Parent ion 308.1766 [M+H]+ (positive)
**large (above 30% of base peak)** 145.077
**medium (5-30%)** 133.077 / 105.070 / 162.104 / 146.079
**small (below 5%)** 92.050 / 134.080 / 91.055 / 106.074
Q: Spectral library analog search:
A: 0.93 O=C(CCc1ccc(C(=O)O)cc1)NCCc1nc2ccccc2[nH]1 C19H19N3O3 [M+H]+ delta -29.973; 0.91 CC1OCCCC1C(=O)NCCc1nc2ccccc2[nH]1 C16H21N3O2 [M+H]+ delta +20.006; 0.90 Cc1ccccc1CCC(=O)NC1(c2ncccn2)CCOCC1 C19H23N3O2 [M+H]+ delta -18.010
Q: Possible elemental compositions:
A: C19H21N3O (+2.8 ppm), C9H19F2N9O (+4.1 ppm), C13H23F2N3O3 (-4.6 ppm), C13H26ClN3O3 (+9.9 ppm); 16 CHNOPSFCl formulas within 10 ppm
Q: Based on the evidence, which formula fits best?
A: C19H21N3O
Q: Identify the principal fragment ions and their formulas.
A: 162.104 C9H12N3+; 145.077 C9H9N2+; 133.077 C8H9N2+; 105.070 C8H9+; 92.050 C6H6N+
Q: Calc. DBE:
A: 11
Q: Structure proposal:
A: c1ccccc1C(C)CC(=O)NCCc1nc2ccccc2[nH]1
Q: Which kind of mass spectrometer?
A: Bruker timsTOF Pro 2
Q: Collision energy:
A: 40 eV
Q: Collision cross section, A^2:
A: 170.2
